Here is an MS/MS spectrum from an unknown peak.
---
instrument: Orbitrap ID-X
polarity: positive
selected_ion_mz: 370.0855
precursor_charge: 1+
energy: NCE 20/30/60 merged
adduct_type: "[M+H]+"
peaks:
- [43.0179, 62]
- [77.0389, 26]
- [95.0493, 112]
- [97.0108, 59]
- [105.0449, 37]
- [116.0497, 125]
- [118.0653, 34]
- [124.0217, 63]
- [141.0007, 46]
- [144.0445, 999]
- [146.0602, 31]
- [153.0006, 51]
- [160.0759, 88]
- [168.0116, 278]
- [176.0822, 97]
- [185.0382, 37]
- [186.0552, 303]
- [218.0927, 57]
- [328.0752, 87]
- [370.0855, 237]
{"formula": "C18H15N3O4S", "smiles": "CC(=NNC(=O)c1c(-c2ccccc2)noc1C)c1ccc(C(=O)O)s1"}
